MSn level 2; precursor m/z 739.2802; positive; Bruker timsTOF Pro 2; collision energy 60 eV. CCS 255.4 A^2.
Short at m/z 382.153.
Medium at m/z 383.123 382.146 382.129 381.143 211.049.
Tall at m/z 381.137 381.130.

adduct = [2M+Na]+
neutral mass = 358.1463
formula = C18H22N4O2S
smiles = CC(NS(=O)(=O)CC1(C#N)CCCC1)c1cccc(-n2cccn2)c1
